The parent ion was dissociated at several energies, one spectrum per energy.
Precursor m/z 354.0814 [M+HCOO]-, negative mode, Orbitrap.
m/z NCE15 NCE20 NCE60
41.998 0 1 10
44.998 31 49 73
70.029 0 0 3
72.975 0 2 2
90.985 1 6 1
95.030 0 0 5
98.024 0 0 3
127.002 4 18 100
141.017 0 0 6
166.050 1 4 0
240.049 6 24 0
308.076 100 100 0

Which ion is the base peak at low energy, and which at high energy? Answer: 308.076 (C15H15FNO3S-) and 127.002 (C6H4FS-), respectively.
Fragmentation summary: 308.076 C15H15FNO3S-, 127.002 C6H4FS-
What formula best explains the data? C15H16FNO3S
Give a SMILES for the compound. c1cc(F)ccc1SCC(=O)NCC(C)(O)c1ccco1
